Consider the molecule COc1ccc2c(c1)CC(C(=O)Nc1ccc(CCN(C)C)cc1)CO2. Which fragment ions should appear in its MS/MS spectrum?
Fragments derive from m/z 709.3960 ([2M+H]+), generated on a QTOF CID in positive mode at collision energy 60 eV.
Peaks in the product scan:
310.145 100 C19H20NO3+
120.082 41 C8H10N+
163.075 27 C10H11O2+
191.072 7 C11H11O3+
CCS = 257.2
